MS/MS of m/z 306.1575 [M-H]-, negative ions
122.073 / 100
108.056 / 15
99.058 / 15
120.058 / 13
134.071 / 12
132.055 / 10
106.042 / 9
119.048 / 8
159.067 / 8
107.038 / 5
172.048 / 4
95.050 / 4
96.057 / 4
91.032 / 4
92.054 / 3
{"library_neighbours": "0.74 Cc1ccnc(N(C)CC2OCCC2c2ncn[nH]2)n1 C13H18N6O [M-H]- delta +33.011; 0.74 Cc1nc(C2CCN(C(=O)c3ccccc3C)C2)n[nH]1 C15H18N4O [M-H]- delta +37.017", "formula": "C14H21N5O3", "fragments": "159.067 C8H7N4-; 134.071 C7H8N3-; 132.055 C7H6N3-; 122.073 C6H8N3-; 120.058 C6H6N3-; 108.056 C5H6N3-; 106.042 C5H4N3-; 99.058 C4H7N2O-", "smiles": "COC1CC(c2nc(C)n[nH]2)N(C(=O)C2CN(C(C)=O)C2)C1", "instrument": "Bruker timsTOF Pro 2", "collision_energy": "60 eV", "ccs": "175.3"}
